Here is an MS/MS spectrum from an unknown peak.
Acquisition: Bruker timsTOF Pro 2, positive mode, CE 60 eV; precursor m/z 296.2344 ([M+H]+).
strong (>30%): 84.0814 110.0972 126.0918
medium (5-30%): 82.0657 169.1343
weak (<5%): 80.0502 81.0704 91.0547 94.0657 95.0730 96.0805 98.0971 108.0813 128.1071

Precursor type [M+H]+; M(neutral) = 296.2344 - 1.0073 = 295.2271 Da.
Filtering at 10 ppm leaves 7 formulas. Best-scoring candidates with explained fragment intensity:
C16H29N3O2 +3.9 ppm, 99%
C11H27F2N7 -8.4 ppm, 31%
C9H26FN9O +9.1 ppm, 31%
C21H29N -9.7 ppm, 77%
The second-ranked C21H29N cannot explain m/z 126.0918, whereas C16H29N3O2 assigns it as C7H12NO+.
Best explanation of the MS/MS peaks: C16H29N3O2 (+3.9 ppm, RDBE 4).
The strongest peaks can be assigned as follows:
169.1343 C9H17N2O+, loss of C7H13NO
126.0918 C7H12NO+, loss of C9H18N2O
110.0972 C7H12N+, loss of C9H18N2O2
108.0813 C7H10N+, loss of C9H20N2O2
84.0814 C5H10N+, loss of C11H20N2O2; tetrahydropyridinium (piperidine type)
82.0657 C5H8N+, loss of C11H22N2O2
Matched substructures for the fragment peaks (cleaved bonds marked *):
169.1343 *C(C)N1CCCC(NC(C)=O)C1
126.0918 *C(=O)N1CCCCCC1
110.0972 *C1CCCN(C(*)C)C1
108.0813 *C1CCCN(C(*)C)C1
It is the C16H29N3O2 compound drawn as CC(=O)NC1CCCN(C(C)C(=O)N2CCCCCC2)C1.
